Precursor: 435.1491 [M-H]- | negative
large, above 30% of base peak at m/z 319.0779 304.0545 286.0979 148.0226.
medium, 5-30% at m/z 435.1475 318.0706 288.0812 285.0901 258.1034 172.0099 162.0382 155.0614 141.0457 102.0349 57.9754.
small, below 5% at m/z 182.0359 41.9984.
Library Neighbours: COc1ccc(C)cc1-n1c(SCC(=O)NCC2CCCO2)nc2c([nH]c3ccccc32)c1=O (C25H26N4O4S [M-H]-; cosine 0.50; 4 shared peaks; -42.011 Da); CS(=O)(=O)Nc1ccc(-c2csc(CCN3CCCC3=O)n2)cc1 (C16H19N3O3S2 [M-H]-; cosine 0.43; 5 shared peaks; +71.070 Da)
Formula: C23H24N4O3S
Fragments: 304.0545 C17H10N3OS-, 286.0979 C18H12N3O-, 57.9754 CNS-
Smiles: O=C(CSc1nc2c([nH]c3ccccc32)c(=O)n1-c1cccc(C)c1C)NCCOC
Instrument: Orbitrap ID-X, MSn scans merged into one pseudo-MS2
Collision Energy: NCE 20/30/40/45/60 merged
